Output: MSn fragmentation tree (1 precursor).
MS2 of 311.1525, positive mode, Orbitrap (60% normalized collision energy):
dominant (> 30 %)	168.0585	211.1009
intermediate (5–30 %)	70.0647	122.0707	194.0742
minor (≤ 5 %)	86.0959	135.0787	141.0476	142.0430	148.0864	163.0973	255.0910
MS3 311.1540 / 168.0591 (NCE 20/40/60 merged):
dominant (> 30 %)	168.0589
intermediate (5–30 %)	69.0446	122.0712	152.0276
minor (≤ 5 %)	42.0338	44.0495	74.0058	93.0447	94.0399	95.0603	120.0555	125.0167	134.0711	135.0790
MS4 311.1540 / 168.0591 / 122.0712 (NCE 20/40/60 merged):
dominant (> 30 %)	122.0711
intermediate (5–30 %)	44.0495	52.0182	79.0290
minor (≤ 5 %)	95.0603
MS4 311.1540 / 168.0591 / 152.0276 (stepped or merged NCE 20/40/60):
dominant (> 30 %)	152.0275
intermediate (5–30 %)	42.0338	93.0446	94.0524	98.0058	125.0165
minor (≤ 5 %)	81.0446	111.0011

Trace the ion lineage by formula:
C14H23N4O2S+, minus C7H13NO2 gives C7H10N3S+, minus CH2S gives C6H8N3+
C14H23N4O2S+, minus C7H13NO2 gives C7H10N3S+, minus CH4 gives C6H6N3S+
{"adduct": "[M+H]+", "formula": "C14H22N4O2S", "smiles": "CSc1nccc(N2CCN(C(=O)OC(C)(C)C)CC2)n1"}
